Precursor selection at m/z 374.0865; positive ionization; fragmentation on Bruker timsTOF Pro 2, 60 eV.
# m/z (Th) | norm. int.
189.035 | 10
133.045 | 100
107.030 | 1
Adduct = [M+H]+
Formula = C19H16FNO4S
Precursor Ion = C19H17FNO4S+
Smiles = O=C(NCCS(=O)(=O)c1ccccc1)c1ccc(-c2ccccc2F)o1
